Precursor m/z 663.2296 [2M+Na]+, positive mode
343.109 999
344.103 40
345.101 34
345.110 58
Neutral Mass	320.1195
Formula	C16H20N2O3S
Instrument	Bruker timsTOF Pro 2
Collision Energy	20 eV
Ccs	249.0
